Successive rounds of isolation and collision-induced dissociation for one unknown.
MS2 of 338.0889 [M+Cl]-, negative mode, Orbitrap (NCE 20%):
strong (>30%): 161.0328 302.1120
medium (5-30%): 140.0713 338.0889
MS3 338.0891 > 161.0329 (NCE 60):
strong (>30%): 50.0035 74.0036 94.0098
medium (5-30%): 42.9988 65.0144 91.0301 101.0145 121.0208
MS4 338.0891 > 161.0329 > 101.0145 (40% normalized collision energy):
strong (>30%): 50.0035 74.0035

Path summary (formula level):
C13H16ClF3N3O2- -(C7H12ClNO2)-> C6H4F3N2- -(F3H3)-> C6HN2-
1. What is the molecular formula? C13H16F3N3O2
2. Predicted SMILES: O=C(Nc1ccc(C(F)(F)F)nc1)NC1(CO)CCCC1
